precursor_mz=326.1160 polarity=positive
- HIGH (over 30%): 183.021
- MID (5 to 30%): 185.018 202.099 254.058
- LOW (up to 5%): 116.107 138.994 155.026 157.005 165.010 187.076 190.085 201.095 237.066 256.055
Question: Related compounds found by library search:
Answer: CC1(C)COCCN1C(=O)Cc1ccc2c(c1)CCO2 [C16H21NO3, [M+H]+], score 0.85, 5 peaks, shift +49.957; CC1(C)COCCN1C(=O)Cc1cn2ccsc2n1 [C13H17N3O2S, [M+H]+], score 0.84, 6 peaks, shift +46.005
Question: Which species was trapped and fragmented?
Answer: [M+H]+
Question: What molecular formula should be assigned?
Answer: C16H20ClNO4
Question: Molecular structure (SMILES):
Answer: CC1(C)COCCN1C(=O)Cc1cc(Cl)c2c(c1)OCCO2
Question: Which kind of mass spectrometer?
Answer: Bruker timsTOF Pro 2
Question: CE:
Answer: 40 eV
Question: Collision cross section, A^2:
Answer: 253.1
